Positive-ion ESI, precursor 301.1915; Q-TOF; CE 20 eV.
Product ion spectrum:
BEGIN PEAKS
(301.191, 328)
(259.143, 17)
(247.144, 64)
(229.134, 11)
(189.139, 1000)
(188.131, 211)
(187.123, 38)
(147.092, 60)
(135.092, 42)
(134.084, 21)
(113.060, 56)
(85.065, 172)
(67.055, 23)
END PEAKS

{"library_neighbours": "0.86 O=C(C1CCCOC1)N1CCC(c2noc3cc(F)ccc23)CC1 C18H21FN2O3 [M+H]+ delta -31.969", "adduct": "[M+H]+", "candidate_formulas": "C10H26ClFN6O (+0.5 ppm), C18H24N2O2 (+1.5 ppm), C8H22F2N8O2 (+2.8 ppm), C12H26F2N2O4 (-6.1 ppm), C11H21FN8O (+6.6 ppm); 17 CHNOPSFCl formulas within 10 ppm", "formula": "C18H24N2O2", "fragments": "189.139 C12H17N2+; 188.131 C12H16N2+; 85.065 C5H9O+", "smiles": "O=C(C1CCOCC1)N1CCN(CC2CC2)c2ccccc21"}
